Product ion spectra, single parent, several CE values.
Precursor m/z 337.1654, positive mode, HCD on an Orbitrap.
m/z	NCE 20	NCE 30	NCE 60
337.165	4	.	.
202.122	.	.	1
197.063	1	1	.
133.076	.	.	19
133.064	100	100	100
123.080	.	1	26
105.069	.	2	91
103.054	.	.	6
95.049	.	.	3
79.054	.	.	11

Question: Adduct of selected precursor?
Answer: [M+H]+
Question: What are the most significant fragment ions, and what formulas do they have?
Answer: 133.064 C9H9O+; 105.069 C8H9+
Question: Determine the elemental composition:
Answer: C19H20N4O2
Question: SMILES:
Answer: Cc1ccc(C)c(C(=O)N2CCN(c3nc4cccnc4o3)CC2)c1
Question: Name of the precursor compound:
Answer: 1-(2,5-DIMETHYLBENZOYL)-4-{[1,3]OXAZOLO[5,4-B]PYRIDIN-2-YL}PIPERAZINE
